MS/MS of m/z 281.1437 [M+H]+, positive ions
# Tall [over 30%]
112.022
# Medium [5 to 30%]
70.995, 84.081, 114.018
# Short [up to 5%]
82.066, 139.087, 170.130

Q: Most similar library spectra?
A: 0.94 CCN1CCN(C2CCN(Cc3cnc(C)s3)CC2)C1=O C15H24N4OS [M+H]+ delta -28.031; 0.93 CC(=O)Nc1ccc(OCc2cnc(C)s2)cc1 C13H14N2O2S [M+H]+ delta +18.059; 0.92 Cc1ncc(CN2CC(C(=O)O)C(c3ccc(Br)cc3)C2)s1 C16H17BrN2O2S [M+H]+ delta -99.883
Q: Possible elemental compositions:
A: C13H20N4OS (+2.3 ppm), C18H17FN2 (-4.1 ppm), C12H25ClN2OS (-4.2 ppm); 18 CHNOPSFCl formulas within 10 ppm
Q: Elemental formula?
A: C13H20N4OS
Q: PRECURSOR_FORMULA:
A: C13H21N4OS+
Q: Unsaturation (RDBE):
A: 6
Q: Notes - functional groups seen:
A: tertiary amine, urea, piperidine, thiazole
Q: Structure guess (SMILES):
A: Cc1ncc(CN2CCC(N3CCNC3=O)CC2)s1
Q: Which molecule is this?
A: 1-{1-[(2-methyl-1,3-thiazol-5-yl)methyl]piperidin-4-yl}imidazolidin-2-one
Q: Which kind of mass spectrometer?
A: Bruker timsTOF Pro 2
Q: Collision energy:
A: 40 eV
Q: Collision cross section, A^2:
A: 162.5
